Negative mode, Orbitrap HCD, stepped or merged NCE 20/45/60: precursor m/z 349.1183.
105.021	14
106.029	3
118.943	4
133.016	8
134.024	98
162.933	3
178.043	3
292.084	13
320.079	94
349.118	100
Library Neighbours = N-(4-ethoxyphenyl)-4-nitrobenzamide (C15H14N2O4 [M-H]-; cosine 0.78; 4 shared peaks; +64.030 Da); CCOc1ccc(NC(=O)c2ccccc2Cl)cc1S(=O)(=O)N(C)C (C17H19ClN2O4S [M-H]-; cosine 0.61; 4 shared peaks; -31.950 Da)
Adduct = [M-H]-
Candidate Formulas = C15H18F4N2O3 (+0.6 ppm), C12H23Cl2F3N4 (+1.1 ppm), C20H18N2O4 (-3.1 ppm), C11H25F2N2O4PS (+4.3 ppm); 41 CHNOPSFCl formulas within 5 ppm
Formula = C20H18N2O4
Fragments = 320.079 C18H12N2O4-; 292.084 C17H12N2O3-
Rdbe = 13
Smiles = CCOc1cccc(-c2nc3c(c(=O)[nH]2)Cc2cccc(C)c2O3)c1O
